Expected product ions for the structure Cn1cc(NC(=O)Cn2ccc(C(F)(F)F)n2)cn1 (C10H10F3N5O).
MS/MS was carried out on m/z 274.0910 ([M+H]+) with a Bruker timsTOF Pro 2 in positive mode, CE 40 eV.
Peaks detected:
79.0296;3% = C4H3N2+ | 81.0453;3% | 83.0609;5% = C4H7N2+ | 95.0609;3% | 96.0688;2% | 98.0721;4% = C4H8N3+ | 99.0357;7% = C4H4FN2+ | 101.0203;18% | 102.0153;3% = C4H2F2N+ | 110.0718;25% = C5H8N3+ | 124.0505;3% = C5H6N3O+ | 129.0266;5% | 149.0327;100% = C5H4F3N2+
CCS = 159.8
